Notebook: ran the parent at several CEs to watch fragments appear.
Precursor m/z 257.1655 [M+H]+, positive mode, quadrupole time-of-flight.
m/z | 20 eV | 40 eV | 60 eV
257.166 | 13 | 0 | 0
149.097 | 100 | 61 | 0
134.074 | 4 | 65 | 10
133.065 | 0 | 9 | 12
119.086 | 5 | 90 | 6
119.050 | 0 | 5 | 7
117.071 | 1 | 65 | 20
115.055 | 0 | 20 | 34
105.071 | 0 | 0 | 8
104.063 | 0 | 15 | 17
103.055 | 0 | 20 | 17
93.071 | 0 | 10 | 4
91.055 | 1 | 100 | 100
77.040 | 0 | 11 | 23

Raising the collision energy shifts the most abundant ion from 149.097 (C10H13O+) to 91.055 (C7H7+).
{"formula": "C16H20N2O", "smiles": "COc1ccc(C)cc1CCNCc1ccncc1"}
